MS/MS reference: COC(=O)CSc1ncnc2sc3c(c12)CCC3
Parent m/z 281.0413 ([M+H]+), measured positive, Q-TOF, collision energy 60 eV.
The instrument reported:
104.0503 (113), 121.0110 (177), 122.0115 (101), 146.0063 (339, C8H4NS+), 147.0121 (181, C8H5NS+), 148.0215 (203), 149.0253 (109), 159.0023 (144, C8H3N2S+), 161.0214 (107), 173.0175 (159, C9H5N2S+), 174.0248 (217, C9H6N2S+), 175.0324 (162, C9H7N2S+), 179.9939 (195), 187.0328 (332), 189.0486 (235), 192.9897 (999, C8H5N2S2+), 205.9974 (99, C9H6N2S2+), 207.0052 (944, C9H7N2S2+)
Ion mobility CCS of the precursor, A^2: 160.4
